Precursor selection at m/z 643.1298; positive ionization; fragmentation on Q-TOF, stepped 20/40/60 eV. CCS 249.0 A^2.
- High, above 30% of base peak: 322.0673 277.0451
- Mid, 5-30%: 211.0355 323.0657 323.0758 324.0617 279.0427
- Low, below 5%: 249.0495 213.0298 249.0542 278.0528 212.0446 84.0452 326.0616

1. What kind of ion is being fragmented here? [2M+H]+
2. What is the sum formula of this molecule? C14H15N3O2S2
3. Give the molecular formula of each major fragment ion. 211.0355 C9H11N2S2+
4. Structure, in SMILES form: Cc1ccc(-c2nc(NC(=O)C3CCC(=O)N3)sc2C)s1
5. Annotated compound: N-[5-methyl-4-(5-methylthiophen-2-yl)-1,3-thiazol-2-yl]-5-oxopyrrolidine-2-carboxamide
